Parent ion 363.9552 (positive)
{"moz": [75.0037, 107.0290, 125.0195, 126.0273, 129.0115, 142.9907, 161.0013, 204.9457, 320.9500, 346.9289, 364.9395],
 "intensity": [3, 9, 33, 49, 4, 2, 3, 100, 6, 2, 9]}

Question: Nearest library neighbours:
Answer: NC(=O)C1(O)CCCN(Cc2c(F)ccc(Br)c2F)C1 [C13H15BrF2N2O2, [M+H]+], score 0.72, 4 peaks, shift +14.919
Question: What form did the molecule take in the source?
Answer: [M+H]+
Question: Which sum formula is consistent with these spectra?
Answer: C11H8BrF2N3O2S
Question: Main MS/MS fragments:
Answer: 320.9500 C10H8BrF2N2OS+, 204.9457 C7H4BrF2+, 129.0115 C4H5N2OS+, 126.0273 C7H4F2+, 125.0195 C7H3F2+, 107.0290 C7H4F+
Question: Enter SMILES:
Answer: NC(=O)c1c(OCc2c(F)cc(Br)cc2F)nsc1N
Question: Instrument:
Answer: Orbitrap ID-X, MSn scans merged into one pseudo-MS2
Question: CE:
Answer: stepped or merged NCE 20/30/40/60
